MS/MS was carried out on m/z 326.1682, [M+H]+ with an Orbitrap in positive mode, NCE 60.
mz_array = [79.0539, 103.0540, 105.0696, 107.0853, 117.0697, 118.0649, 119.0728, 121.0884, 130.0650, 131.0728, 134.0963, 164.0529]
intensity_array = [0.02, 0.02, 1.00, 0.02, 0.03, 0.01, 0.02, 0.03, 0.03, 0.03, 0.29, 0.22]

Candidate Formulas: C18H25ClFNO (+0.2 ppm), C19H23N3S (-1.1 ppm), C10H23N5O7 (+3.6 ppm); 14 CHNOPSFCl formulas within 5 ppm
Formula: C19H23N3S
Fragments: 164.0529 C9H10NS+; 134.0963 C9H12N+; 130.0650 C9H8N+; 117.0697 C9H9+; 105.0696 C8H9+
Smiles: Cc1cccc(N2CN(CCc3ccccc3)CNC2=S)c1C
Name: 1-(2,3-dimethylphenyl)-5-(2-phenylethyl)-1,3,5-triazinane-2-thione
